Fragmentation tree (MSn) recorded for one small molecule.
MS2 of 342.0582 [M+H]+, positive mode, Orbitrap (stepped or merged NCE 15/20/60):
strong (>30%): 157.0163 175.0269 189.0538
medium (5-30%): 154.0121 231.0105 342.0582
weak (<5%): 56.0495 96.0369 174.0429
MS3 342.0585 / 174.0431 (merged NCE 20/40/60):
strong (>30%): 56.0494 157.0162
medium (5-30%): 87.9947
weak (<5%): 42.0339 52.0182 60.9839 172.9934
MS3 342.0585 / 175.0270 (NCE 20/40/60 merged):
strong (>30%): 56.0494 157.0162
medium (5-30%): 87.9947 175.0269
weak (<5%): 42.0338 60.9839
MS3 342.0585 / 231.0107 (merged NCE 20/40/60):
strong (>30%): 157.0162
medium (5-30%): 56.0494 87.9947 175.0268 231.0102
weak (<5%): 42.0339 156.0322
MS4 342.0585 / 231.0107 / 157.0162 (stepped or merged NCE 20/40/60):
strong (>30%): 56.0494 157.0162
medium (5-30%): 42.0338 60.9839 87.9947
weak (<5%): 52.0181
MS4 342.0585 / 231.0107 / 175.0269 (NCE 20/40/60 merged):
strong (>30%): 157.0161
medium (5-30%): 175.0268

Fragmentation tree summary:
C13H14ClFN5OS+, minus C7H5FN2S gives C6H9ClN3O+
C13H14ClFN5OS+, minus C6H6FN gives C7H8ClN4OS+, minus CH2N2S gives C6H6ClN2O+
- Neutral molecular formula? C13H13ClFN5OS
- Give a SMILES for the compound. O=C(NNC(=S)Nc1ccc(F)cc1)c1nn(C)c(C)c1Cl
